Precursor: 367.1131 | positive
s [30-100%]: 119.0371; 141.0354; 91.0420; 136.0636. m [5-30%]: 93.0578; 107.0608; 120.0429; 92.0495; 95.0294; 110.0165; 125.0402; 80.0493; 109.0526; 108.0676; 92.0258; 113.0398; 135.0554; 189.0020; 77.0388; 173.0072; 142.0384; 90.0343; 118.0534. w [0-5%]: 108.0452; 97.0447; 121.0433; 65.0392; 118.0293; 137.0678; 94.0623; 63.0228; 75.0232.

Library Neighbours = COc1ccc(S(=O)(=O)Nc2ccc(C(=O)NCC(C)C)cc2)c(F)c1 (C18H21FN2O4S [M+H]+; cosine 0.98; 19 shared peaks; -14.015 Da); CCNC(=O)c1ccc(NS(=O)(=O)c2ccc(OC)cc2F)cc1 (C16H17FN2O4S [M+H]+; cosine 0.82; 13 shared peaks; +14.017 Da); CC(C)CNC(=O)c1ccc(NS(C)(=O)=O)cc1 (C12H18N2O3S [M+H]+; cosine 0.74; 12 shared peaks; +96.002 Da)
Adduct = [M+H]+
Formula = C17H19FN2O4S
Smiles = COc1ccc(S(=O)(=O)Nc2ccc(C(=O)NC(C)C)cc2)c(F)c1
Instrument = Bruker timsTOF Pro 2
Collision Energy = 60 eV
Ccs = 192.6
